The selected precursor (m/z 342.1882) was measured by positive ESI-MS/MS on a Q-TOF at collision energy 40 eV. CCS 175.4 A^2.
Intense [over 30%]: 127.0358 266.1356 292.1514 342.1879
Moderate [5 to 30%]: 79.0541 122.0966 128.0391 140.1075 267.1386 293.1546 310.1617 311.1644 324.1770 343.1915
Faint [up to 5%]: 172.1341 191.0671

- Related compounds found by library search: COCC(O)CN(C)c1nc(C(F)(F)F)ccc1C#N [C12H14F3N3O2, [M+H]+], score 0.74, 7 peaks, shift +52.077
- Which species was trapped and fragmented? [M+H]+
- Candidate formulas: C11H25F2N7OS (0.0 ppm), C18H25F2NO3 (+2.0 ppm), C18H28FNO2S (-4.6 ppm), C15H32ClNO3S (+5.2 ppm), C14H32NO4PS (+5.7 ppm); 33 CHNOPSFCl formulas within 10 ppm
- Which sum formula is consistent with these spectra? C18H25F2NO3
- State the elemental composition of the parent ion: C18H26F2NO3+
- Assign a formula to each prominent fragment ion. 324.1770 C18H24F2NO2+; 310.1617 C17H22F2NO2+; 292.1514 C17H20F2NO+; 266.1356 C15H18F2NO+; 127.0358 C7H5F2+
- Which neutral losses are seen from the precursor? H2O (water) to 324.1770; CH4O (methanol) to 310.1617
- Output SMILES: COCC(O)CN1C2CCC1CC(O)(Cc1ccc(F)cc1F)C2
